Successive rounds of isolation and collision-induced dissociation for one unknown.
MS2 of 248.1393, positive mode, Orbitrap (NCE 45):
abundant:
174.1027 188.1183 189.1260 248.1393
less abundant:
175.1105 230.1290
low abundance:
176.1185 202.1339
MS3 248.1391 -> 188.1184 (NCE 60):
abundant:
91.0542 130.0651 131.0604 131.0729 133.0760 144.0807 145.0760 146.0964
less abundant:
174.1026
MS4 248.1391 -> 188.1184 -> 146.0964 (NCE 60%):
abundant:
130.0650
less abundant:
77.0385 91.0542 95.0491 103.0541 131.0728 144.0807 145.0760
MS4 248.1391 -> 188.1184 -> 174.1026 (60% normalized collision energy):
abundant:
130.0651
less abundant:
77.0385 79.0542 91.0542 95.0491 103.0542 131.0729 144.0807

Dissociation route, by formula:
C13H18N3O2+ -(C2H4O2)-> C11H14N3+ -(CH2N2)-> C10H12N+
C13H18N3O2+ -(C2H4O2)-> C11H14N3+ -(CH2)-> C10H12N3+
Which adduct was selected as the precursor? [M+H]+
State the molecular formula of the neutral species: C13H17N3O2
Tentative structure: c1(C)nc2c(c(C)nn2C)c(C)c1CCC(=O)O
